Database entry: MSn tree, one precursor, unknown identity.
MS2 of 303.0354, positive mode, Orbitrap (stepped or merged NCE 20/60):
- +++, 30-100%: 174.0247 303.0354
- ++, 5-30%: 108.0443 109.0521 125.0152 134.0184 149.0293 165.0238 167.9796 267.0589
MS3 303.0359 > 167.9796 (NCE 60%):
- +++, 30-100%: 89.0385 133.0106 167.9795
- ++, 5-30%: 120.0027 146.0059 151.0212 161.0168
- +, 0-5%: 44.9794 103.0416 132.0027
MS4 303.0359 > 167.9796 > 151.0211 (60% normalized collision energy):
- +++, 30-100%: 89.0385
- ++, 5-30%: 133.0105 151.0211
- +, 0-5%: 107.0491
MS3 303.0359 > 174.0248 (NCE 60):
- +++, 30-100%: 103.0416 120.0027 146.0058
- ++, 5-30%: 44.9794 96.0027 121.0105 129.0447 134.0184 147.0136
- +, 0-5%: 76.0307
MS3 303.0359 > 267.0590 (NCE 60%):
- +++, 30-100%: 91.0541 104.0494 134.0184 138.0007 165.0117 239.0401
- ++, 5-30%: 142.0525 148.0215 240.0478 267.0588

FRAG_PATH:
C15H12ClN2OS+ -(C6H6ClO)-> C9H6N2S+
C15H12ClN2OS+ -(ClH)-> C15H11N2OS+
adduct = [M+H]+
formula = C15H11ClN2OS
class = Benzene and substituted derivatives / Aniline and substituted anilines
smiles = Oc1ccc(Nc2nc(-c3ccc(Cl)cc3)cs2)cc1
name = SKI II
